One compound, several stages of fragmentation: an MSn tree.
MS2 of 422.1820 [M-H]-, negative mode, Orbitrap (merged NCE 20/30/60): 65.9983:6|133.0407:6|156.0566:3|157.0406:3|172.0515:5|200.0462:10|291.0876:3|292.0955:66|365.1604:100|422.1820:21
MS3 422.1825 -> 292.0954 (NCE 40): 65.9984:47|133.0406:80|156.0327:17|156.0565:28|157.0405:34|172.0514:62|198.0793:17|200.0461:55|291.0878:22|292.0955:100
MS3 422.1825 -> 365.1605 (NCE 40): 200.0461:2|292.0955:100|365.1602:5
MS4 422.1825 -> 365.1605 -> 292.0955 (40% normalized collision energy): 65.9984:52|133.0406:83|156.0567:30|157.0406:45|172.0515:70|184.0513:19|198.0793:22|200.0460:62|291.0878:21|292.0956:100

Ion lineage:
C22H24N5O4- -(C6H12NO2)-> C16H12N4O2-
C22H24N5O4- -(C2H3NO)-> C20H21N4O3- -(C4H9O)-> C16H12N4O2-
1. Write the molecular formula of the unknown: C22H25N5O4
2. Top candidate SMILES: CNC(=O)Nc1cc(Oc2cncc(C)c2)c(-c2ccc(OCC(C)(C)O)nc2)cn1
